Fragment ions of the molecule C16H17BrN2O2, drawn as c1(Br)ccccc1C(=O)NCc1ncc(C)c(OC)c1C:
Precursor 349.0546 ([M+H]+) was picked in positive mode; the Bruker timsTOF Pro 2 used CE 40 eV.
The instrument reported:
        Peak      peak_mz     Relative
======================================
           1      182.944          100
           2      154.949           18
           3      150.092           30
           4      120.081           37
           5       93.070            9
           6       91.055            2
           7       77.039            3
